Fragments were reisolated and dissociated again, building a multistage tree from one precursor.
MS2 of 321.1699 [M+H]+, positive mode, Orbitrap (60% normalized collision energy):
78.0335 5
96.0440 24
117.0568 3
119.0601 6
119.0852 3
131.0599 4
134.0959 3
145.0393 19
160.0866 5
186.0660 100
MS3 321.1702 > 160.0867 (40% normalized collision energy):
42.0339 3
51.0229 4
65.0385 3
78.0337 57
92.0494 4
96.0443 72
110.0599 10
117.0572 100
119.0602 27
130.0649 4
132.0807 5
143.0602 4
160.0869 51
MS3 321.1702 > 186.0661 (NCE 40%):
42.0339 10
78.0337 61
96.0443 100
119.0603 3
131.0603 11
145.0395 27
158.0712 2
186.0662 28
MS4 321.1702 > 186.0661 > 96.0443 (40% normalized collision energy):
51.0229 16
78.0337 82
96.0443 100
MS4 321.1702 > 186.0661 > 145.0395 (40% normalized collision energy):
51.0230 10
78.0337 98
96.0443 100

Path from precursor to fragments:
C19H21N4O+ -(C10H11NO)-> C9H10N3+
C19H21N4O+ -(C9H13N)-> C10H8N3O+ -(C2H3N)-> C8H5N2O+
- Empirical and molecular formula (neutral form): C19H20N4O
- What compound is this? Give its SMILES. Cc1cc(C)c(NC(=O)c2cnn(-c3ccccn3)c2C)c(C)c1
